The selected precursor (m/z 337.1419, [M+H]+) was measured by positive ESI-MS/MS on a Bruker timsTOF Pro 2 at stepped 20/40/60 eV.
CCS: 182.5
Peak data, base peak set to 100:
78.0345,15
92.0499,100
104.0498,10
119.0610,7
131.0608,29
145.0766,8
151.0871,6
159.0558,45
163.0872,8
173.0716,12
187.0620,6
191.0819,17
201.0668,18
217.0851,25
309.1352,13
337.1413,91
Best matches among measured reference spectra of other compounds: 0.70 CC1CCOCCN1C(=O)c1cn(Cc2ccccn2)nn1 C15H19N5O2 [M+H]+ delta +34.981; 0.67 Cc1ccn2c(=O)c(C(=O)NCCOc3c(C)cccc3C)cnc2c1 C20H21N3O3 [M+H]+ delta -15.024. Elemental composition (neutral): C17H16N6O2. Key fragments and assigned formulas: 163.0872 C9H11N2O+, 159.0558 C9H7N2O+, 145.0766 C9H9N2+, 131.0608 C8H7N2+, 119.0610 C7H7N2+, 104.0498 C7H6N+, 92.0499 C6H6N+, 78.0345 C5H4N+. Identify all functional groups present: amide, pyridine. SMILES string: CC1CN(C(=O)c2cn(Cc3ccccn3)nn2)c2cccnc2O1.
